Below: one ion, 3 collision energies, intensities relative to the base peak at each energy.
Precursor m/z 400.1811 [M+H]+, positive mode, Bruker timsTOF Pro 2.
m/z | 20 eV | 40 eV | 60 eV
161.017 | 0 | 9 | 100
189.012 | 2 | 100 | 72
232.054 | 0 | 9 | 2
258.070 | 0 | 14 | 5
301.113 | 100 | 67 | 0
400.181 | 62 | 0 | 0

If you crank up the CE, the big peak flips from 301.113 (C15H17N4OS+) to 161.017 (C8H5N2S+).
- Elemental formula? C20H25N5O2S
- Identify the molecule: 2-{4-[2-(pyridin-2-yl)-1,3-thiazole-5-carbonyl]piperazin-1-yl}-1-(pyrrolidin-1-yl)propan-1-one
- Assigned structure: CC(C(=O)N1CCCC1)N1CCN(C(=O)c2cnc(-c3ccccn3)s2)CC1
